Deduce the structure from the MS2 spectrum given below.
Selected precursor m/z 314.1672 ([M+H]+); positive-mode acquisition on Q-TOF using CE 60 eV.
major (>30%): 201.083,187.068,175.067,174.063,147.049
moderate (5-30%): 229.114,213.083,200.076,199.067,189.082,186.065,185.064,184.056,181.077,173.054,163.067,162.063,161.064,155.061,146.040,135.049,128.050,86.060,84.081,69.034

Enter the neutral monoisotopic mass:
313.1590
Write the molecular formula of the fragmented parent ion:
C18H21FN3O+
Which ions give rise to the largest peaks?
201.083 C12H10FN2+, 175.067 C10H8FN2+, 147.049 C9H6FN+
What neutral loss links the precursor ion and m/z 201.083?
C6H11NO
Elemental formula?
C18H20FN3O
Rings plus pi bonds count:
10
Substructures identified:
lactam; aniline nitrogen; benzene ring; pyridine; piperidine; aryl fluoride
Suggested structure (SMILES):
O=C1CCCN1C1CCCN(c2ccnc3cc(F)ccc23)C1
